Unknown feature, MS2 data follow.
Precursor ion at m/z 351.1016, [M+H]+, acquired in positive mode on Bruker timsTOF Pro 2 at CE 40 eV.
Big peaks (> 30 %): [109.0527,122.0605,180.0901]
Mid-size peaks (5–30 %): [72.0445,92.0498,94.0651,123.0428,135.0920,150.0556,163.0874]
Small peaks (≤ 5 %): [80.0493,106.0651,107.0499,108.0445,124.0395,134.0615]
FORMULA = C16H18N2O5S
NAME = 2-[3-(2-hydroxy-5-methylbenzenesulfonamido)phenoxy]-N-methylacetamide
SMILES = S(=O)(=O)(Nc1cccc(OCC(=O)NC)c1)c1cc(C)ccc1O
